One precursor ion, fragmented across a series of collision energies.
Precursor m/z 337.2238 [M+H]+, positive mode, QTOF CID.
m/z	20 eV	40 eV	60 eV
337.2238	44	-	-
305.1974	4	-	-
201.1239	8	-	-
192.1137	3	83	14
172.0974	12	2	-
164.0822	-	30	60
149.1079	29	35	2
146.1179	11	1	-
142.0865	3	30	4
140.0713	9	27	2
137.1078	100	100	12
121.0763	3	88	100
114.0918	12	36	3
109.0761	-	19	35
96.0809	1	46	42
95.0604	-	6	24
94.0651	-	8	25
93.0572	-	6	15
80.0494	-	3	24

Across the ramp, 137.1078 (C8H13N2+) is the base peak at the low end and 121.0763 (C7H9N2+) at the high end.
Fragments	192.1137 C10H14N3O+; 172.0974 C8H14NO3+; 164.0822 C8H10N3O+; 149.1079 C9H13N2+; 146.1179 C7H16NO2+; 142.0865 C7H12NO2+; 140.0713 C7H10NO2+; 137.1078 C8H13N2+
Formula	C17H28N4O3
Smiles	COC1(CO)CCCN(C(=O)NCc2c(C3CCC3)cnn2C)C1
